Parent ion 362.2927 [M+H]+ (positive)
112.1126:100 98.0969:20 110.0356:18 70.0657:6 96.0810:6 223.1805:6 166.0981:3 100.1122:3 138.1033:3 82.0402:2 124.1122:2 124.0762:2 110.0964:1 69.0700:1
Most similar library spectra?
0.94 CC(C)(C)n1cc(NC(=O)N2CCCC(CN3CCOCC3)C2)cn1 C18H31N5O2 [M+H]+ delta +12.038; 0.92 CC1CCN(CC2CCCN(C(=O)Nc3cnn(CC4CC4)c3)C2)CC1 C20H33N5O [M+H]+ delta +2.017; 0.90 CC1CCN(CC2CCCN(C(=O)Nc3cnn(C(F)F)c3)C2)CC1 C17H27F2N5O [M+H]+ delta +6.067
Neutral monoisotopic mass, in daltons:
361.2842
Predicted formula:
C20H35N5O
Assign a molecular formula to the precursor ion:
C20H36N5O+
Assigned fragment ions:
223.1805 C13H23N2O+, 166.0981 C8H12N3O+, 112.1126 C7H14N+, 110.0356 C4H4N3O+, 98.0969 C6H12N+, 96.0810 C6H10N+, 70.0657 C4H8N+
Structure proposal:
CC(C)Cn1cc(NC(=O)N2CCCC(CN3CCC(C)CC3)C2)cn1
MS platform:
Bruker timsTOF Pro 2
CE:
60 eV
Collision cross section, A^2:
193.6
